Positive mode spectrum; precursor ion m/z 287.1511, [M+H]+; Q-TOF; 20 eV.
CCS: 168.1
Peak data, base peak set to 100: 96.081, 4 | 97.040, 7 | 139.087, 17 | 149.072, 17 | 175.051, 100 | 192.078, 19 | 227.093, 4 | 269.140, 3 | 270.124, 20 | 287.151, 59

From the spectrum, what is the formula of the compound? C15H18N4O2. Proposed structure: Cn1cc(-c2ccoc2C(=O)N2CC3CCC3(N)C2)cn1.
